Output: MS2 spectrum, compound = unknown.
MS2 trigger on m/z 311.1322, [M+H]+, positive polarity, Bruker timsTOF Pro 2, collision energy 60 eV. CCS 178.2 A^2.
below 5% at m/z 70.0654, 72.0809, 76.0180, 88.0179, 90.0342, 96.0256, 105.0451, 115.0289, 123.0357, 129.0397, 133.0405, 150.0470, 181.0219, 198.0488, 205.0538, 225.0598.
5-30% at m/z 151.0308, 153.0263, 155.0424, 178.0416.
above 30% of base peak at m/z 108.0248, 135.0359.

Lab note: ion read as [M+H]+, so M = 311.1322 - 1.0073 = 310.1249 Da.
37 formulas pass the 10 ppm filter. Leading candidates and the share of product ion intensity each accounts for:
C16H20ClFN2O +0.3 ppm, 90%
C15H20FN2O2P +0.9 ppm, 99%
C14H16F2N4O2 +2.6 ppm, 100%
On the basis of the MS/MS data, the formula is C14H16F2N4O2 (+2.6 ppm; 8 rings and double bonds).
Subformula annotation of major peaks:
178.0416 C8H5FN3O+, loss of C6H12FNO
108.0248 C6H3FN+, loss of C8H14FN3O2
The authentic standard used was N-[(1R)-1-{3-[6-(difluoromethyl)pyridin-3-yl]-1,2,4-oxadiazol-5-yl}-2-methylpropyl]acetamide, C14H16F2N4O2, SMILES CC(=O)NC(c1nc(-c2ccc(C(F)F)nc2)no1)C(C)C.
